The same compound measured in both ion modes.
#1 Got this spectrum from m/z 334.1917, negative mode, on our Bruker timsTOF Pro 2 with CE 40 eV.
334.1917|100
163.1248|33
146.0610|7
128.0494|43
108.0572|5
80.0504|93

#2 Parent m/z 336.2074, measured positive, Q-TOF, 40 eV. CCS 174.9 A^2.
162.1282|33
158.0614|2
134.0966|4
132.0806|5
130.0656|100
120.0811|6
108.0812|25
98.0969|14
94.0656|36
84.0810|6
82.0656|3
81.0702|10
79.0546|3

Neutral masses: 335.1990 from 334.1917 as [M-H]-, 335.2001 from 336.2074 as [M+H]+.
Candidate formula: C21H25N3O. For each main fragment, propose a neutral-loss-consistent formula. from the [M+H]+ precursor, 162.1282 C11H16N+; 130.0656 C9H8N+; 108.0812 C7H10N+; 98.0969 C6H12N+; 94.0656 C6H8N+. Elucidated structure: Cn1cccc1C1CCCCCN1C(=O)Cc1c[nH]c2ccccc12.
